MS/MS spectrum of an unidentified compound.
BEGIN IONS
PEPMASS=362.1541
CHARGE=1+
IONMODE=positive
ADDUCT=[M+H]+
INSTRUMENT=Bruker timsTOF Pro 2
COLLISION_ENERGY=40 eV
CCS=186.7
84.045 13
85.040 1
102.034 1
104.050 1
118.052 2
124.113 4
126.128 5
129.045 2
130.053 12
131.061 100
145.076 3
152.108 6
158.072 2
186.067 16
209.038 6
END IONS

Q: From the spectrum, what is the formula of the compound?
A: C18H23N3O3S
Q: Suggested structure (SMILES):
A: CS(=O)(=O)N(CC(=O)N(C1CCCC1)C1CC1)c1ccc(C#N)cc1
Q: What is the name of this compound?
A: 2-[N-(4-cyanophenyl)methanesulfonamido]-N-cyclopentyl-N-cyclopropylacetamide
